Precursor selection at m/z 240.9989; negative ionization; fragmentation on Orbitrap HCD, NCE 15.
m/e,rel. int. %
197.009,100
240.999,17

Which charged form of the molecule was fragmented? [M-H]-. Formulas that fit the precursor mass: C7H8F2O5S (+0.5 ppm), C5H2F4N4O3 (-0.5 ppm), C9H5F2N2O2P (+2.1 ppm), C7H6ClF3N2O2 (-3.4 ppm), C10H10O3S2 (-4.0 ppm); 12 CHNOPSFCl formulas within 5 ppm. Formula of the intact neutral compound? C7H6ClF3N2O2. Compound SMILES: n1(CC(=O)O)nc(C(F)(F)F)c(Cl)c1C.
